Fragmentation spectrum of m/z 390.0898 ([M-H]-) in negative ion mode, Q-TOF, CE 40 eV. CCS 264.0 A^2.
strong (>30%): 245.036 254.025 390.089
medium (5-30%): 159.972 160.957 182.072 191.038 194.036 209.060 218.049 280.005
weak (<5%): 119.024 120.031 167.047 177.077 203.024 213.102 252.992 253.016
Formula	C18H19Cl2N5O
Smiles	Cc1nn(-c2ccc(Cl)c(Cl)c2)c(NC(=O)C(C)c2cnn(C)c2)c1C
